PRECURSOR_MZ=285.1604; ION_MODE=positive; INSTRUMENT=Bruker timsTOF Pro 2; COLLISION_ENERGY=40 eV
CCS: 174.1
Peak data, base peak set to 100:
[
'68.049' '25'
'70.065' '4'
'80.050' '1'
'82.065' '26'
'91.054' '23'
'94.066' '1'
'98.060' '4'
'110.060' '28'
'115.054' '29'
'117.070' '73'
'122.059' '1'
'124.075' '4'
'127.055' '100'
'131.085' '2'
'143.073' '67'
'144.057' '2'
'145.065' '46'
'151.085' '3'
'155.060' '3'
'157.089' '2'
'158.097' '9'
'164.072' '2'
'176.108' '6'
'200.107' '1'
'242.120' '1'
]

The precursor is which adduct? [M+H]+. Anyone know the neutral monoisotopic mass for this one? 284.1525. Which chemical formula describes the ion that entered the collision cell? C17H21N2O2+. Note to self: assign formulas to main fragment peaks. 145.065 C10H9O+, 143.073 C10H9N+, 127.055 C10H7+, 117.070 C9H9+, 115.054 C9H7+, 110.060 C6H8NO+, 82.065 C5H8N+, 68.049 C4H6N+. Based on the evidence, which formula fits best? C17H20N2O2. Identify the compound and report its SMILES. Cc1noc(C)c1CN(C)C(=O)C1CC1c1ccccc1. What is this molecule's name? N-[(3,5-dimethyl-1,2-oxazol-4-yl)methyl]-N-methyl-2-phenylcyclopropane-1-carboxamide.
